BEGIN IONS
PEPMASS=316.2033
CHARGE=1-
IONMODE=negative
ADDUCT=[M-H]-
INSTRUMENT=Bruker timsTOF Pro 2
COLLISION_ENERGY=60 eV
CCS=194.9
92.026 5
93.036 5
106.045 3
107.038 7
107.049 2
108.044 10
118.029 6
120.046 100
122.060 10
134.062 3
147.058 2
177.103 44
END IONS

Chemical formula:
C18H27N3O2
Assigned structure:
CC1(C)CCCC1NC(=O)N1CCN(c2cccc(O)c2)CC1
What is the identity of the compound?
N-(2,2-dimethylcyclopentyl)-4-(3-hydroxyphenyl)piperazine-1-carboxamide
